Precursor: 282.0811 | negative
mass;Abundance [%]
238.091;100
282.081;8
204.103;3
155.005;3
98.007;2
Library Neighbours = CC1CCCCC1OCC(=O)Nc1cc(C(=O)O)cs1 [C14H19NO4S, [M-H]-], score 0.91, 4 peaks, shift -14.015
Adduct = [M-H]-
Formula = C13H17NO4S
Precursor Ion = C13H16NO4S-
Smiles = O=C(COC1CCCCC1)Nc1cc(C(=O)O)cs1
Name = 5-[2-(cyclohexyloxy)acetamido]thiophene-3-carboxylic acid
Instrument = Bruker timsTOF Pro 2
Collision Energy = 20 eV
Ccs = 169.1
